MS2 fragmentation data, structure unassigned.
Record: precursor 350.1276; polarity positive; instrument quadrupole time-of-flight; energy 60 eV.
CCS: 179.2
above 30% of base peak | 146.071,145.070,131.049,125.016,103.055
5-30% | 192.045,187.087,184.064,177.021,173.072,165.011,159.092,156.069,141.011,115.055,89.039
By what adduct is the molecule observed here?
[M+H]+
What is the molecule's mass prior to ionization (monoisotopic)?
349.1193
Q: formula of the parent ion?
C17H21ClN3O3+
Propose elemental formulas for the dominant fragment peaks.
187.087 C11H11N2O+, 173.072 C10H9N2O+, 165.011 C9H6ClO+, 146.071 C8H8N3+, 141.011 C7H6ClO+, 131.049 C9H7O+, 125.016 C7H6Cl+, 115.055 C9H7+
Precursor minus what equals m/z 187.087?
C6H10ClNO2
Write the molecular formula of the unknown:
C17H20ClN3O3
Functional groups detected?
methoxy; primary amine; benzene ring; aryl chloride
Inferred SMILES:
COc1ccc(Cl)cc1C1(c2noc(C3OCCC3CN)n2)CC1
